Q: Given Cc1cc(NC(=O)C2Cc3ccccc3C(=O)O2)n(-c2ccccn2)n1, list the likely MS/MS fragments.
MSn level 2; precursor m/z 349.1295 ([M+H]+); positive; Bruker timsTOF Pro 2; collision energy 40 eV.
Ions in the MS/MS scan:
major (>30%):
119.050 [C8H7O+] 175.099 [C9H11N4+]
moderate (5-30%):
91.055 [C7H7+] 133.029 [C8H5O2+] 147.045 [C9H7O2+] 201.078 [C10H9N4O+] 303.125 [C18H15N4O+]
Collision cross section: 180.2
